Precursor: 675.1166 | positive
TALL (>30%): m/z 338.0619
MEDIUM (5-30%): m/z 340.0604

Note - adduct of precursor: [2M+H]+
What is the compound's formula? C16H16ClNO3S
Instrument: Bruker timsTOF Pro 2
CE: 20 eV
Collision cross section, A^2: 253.2
